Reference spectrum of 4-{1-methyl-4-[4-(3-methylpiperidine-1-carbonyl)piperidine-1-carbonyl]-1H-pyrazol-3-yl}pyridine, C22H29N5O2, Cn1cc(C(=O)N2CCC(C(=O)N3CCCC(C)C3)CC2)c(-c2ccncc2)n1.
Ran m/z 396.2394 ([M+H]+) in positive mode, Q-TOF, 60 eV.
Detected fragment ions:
       mz Abund (%)       ion
  77.0392       3.0     C6H5+
 103.0547       5.3
 104.0507       2.9    C7H6N+
 130.0654      11.4
 131.0618       4.9   C8H7N2+
 132.0470       3.0
 159.0556       5.5  C9H7N2O+
 186.0666     100.0 C10H8N3O+
Ion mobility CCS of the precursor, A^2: 199.9
